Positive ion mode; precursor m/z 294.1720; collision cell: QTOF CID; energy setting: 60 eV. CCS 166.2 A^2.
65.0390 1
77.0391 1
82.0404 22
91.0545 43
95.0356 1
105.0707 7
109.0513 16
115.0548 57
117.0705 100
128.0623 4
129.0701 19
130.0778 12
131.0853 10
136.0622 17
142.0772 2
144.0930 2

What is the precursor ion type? [M+H]+. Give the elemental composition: C17H19N5. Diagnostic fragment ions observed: 91.0545 = benzyl/tropylium. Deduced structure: c1cn2cnnc2c(NC2c3ccccc3CCC2(C)C)n1.
